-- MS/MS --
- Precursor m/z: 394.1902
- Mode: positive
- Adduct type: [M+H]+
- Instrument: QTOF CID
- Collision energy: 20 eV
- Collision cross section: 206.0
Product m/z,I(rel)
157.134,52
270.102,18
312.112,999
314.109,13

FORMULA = C20H28ClN3O3
FRAGMENTS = 312.112 C14H19ClN3O3+; 157.134 C8H17N2O+
SMILES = CC(=O)N1CCC(CNC(=O)c2cnc(OC3CCCCC3)c(Cl)c2)CC1
